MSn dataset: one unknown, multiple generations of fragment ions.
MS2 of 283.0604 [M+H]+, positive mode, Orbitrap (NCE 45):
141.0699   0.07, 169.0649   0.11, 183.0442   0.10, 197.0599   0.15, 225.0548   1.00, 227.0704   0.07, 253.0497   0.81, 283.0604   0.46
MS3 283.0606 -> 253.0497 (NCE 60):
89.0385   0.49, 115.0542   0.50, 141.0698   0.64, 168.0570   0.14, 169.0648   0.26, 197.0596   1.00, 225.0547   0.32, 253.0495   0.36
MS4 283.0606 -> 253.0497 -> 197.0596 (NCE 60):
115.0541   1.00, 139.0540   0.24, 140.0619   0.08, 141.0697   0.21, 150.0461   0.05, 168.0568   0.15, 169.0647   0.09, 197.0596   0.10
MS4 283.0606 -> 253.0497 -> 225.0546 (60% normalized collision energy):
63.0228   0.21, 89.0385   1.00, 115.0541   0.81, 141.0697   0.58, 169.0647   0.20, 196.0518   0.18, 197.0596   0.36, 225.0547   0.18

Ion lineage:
C16H11O5+ -(CH2O)-> C15H9O4+ -(C2O2)-> C13H9O2+
C16H11O5+ -(CH2O)-> C15H9O4+ -(CO)-> C14H9O3+
FORMULA: C16H10O5
CLASS: Isoflavonoids
NP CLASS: Shikimates and Phenylpropanoids > Isoflavonoids
SMILES: O=c1c(-c2ccc3c(c2)OCO3)coc2cc(O)ccc12
NAME: Pseudobaptigenin
REPORTED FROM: Trifolium pratense, Spatholobus suberectus and others
